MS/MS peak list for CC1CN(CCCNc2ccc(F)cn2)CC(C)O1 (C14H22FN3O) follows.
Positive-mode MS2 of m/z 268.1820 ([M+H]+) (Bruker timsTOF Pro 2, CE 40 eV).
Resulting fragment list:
mass=153.0827;height=36 = C8H10FN2+
mass=128.1079;height=8 = C7H14NO+
mass=125.0515;height=100 = C6H6FN2+
mass=112.0436;height=2 = C5H5FN2+
mass=98.0407;height=2 = C5H5FN+
mass=96.0251;height=6 = C5H3FN+
Ion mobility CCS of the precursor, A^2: 159.2
